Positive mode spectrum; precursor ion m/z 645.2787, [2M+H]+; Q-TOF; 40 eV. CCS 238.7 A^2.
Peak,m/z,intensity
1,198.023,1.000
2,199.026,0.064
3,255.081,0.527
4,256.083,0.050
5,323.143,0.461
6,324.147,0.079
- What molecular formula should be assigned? C16H22N2O3S
- Interpreted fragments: 198.023 C8H8NO3S+
- Putative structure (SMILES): C1CC1N(C(=O)c1cc(C)ccc1S(N)(=O)=O)C(C)C1CC1
